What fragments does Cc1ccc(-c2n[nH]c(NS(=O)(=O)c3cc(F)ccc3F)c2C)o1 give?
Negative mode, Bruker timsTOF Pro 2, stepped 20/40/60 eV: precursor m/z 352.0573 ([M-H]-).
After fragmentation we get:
73.0091 | 40; 93.0153 | 396; 113.0212 | 1000 "C6H3F2-"; 176.9828 | 552 "C6H3F2O2S-"; 332.0512 | 123 "C15H11FN3O3S-"; 352.0575 | 649 "C15H12F2N3O3S-"
